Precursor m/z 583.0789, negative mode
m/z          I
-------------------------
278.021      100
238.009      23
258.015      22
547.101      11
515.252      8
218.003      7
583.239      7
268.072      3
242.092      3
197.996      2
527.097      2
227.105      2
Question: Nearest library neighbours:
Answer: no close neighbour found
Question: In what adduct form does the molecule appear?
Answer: [M+Cl]-
Question: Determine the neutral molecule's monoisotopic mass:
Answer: 548.1095
Question: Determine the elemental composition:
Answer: C23H16F8N4O3
Question: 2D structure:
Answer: CNC(=O)c1cc(Oc2ccc(NC(=O)Nc3cc(C(F)(C(F)(F)F)C(F)(F)F)ccc3F)cc2)ccn1
Question: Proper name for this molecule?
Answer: APS6-45
Question: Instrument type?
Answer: Orbitrap ID-X
Question: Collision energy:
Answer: stepped or merged NCE 20/30/60
